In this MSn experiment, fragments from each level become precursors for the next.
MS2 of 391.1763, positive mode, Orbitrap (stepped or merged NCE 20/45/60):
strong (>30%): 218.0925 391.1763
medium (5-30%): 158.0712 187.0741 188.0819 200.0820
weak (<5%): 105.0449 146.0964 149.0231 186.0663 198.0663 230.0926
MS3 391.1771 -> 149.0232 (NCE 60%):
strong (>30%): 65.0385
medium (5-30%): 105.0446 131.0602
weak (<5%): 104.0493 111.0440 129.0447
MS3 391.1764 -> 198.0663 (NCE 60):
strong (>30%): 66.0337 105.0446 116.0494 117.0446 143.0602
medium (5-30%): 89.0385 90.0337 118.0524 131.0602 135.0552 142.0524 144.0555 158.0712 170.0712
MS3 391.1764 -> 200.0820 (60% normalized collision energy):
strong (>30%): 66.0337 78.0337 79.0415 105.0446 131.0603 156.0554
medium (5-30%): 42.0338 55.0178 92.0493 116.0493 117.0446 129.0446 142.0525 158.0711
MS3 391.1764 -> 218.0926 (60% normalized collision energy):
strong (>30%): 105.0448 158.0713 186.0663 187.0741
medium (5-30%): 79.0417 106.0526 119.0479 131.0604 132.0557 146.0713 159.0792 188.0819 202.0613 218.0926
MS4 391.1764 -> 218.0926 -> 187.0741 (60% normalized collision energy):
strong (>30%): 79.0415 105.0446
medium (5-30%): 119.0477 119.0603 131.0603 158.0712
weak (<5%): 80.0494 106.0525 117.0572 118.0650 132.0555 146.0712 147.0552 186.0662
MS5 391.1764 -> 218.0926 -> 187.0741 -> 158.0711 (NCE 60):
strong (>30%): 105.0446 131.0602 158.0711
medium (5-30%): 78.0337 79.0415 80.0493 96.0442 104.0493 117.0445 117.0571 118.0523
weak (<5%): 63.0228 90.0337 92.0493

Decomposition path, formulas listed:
C22H23N4O3+ -(C11H15NO2)-> C11H8N3O+
C22H23N4O3+ -(C11H13NO2)-> C11H10N3O+
C22H23N4O3+ -(C11H11NO)-> C11H12N3O2+ -(CH3O)-> C10H9N3O+ -(CHO)-> C9H8N3+
Adduct	[M+H]+
Formula	C22H22N4O3
Smiles	COCc1cc(=O)n(CC(=O)Nc2ccc3c(c2)CCC3)c(-c2ccncc2)n1
